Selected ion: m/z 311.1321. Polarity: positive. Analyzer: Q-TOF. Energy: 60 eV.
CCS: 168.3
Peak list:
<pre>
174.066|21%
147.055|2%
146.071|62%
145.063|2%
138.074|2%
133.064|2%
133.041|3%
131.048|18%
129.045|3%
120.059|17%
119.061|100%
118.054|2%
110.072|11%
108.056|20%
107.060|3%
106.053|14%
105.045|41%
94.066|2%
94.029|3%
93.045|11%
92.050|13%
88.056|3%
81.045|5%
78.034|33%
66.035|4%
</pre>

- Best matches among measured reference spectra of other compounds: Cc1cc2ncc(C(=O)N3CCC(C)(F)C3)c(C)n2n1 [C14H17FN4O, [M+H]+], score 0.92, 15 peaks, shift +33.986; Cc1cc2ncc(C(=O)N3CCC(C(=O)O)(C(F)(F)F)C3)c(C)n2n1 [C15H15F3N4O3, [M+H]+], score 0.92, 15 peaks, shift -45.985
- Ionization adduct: [M+H]+
- Monoisotopic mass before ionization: 310.1241
- what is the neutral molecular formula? C14H16F2N4O2
- Double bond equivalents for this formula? 8
- Structure, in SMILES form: c1c(C)nn2c(C)c(C(=O)N3CCOCC(F)(F)C3)cnc12
